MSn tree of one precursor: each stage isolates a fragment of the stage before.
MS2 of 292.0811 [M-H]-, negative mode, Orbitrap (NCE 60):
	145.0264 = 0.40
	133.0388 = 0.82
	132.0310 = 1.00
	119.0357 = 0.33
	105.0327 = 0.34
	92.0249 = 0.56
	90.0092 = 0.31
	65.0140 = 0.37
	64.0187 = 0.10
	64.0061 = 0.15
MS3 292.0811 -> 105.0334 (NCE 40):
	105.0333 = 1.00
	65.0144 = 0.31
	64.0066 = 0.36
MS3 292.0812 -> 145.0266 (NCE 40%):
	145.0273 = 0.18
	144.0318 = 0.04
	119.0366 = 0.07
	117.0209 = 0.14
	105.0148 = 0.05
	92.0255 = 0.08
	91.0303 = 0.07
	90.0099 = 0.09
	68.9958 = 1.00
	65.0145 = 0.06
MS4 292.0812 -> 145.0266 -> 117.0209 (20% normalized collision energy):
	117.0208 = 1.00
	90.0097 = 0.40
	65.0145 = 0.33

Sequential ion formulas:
C13H9F3N5- -(C6H5N5)-> C7H4F3-
Deduce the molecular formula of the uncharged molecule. C13H10F3N5. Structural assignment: FC(F)(F)c1cccc(CNc2ncnc3[nH]ncc23)c1.
